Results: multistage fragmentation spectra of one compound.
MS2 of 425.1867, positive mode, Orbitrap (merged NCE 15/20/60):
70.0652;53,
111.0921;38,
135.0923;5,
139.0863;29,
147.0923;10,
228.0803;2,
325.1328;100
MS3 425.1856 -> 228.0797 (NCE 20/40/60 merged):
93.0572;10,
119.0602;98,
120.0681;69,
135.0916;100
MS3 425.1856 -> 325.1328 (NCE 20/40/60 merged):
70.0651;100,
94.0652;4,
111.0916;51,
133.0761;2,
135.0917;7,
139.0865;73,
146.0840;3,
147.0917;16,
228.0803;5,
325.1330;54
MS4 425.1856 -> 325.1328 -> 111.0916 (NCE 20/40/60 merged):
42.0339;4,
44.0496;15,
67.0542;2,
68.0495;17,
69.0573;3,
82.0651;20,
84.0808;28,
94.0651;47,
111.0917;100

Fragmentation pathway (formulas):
C19H29N4O5S+ -(C10H15NO3)-> C9H14N3O2S+
C19H29N4O5S+ -(C5H8O2)-> C14H21N4O3S+ -(C8H10N2O3S)-> C6H11N2+
Adduct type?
[M+H]+
What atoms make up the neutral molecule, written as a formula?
C19H28N4O5S
Structure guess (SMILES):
CN1c2ccccc2N(CCNC(=O)C2CCCN2C(=O)OC(C)(C)C)S1(=O)=O
